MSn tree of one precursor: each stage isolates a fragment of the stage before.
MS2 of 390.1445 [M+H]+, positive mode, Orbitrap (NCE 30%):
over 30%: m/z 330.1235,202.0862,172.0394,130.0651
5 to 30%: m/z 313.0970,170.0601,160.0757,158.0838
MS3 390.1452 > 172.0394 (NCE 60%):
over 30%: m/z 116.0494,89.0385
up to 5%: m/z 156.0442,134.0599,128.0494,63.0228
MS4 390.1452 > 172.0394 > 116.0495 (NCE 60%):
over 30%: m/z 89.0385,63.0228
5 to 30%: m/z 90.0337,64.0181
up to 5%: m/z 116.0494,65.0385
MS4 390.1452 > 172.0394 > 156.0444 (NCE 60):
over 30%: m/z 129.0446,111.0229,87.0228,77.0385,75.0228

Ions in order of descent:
C22H20N3O4+ -(C12H14N2O2)-> C10H6NO2+ -(C2O2)-> C8H6N+
C22H20N3O4+ -(C12H14N2O2)-> C10H6NO2+ -(O)-> C10H6NO+
1. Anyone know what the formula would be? C22H19N3O4
2. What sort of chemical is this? Organic acids and derivatives > Carboxylic acids and derivatives
3. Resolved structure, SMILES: COC(=O)C(Cc1c[nH]c2ccccc12)NC(=O)c1cc(=O)[nH]c2ccccc12
